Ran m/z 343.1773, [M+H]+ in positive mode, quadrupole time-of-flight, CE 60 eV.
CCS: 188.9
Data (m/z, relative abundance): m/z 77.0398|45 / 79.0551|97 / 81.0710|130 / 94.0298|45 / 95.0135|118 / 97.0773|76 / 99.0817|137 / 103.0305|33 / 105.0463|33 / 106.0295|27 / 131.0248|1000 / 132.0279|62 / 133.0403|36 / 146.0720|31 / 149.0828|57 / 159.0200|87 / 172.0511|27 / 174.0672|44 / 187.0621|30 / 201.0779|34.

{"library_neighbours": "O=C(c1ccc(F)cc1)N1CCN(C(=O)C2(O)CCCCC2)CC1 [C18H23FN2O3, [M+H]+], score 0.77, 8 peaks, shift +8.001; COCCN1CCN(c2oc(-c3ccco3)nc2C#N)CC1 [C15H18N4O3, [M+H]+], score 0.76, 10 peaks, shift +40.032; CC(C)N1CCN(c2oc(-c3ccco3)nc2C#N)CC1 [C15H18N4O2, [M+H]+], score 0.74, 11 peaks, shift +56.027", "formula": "C18H22N4O3", "fragments": "159.0200 C8H3N2O2+, 149.0828 C7H9N4+, 131.0248 C7H3N2O+, 99.0817 C6H11O+, 97.0773 C5H9N2+, 81.0710 C6H9+, 79.0551 C6H7+, 77.0398 C6H5+", "name": "2-(furan-2-yl)-5-{4-[(oxan-4-yl)methyl]piperazin-1-yl}-1,3-oxazole-4-carbonitrile", "smiles": "N#Cc1nc(-c2ccco2)oc1N1CCN(CC2CCOCC2)CC1"}
